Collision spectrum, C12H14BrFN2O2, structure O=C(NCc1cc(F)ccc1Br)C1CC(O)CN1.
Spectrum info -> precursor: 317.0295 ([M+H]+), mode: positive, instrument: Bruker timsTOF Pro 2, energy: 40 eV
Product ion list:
- +++ over 30%: 86.0604 [C4H8NO+]
- ++ 5 to 30%: 68.0499 [C4H6N+] 186.9555 [C7H5BrF+]
Collision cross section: 164.1
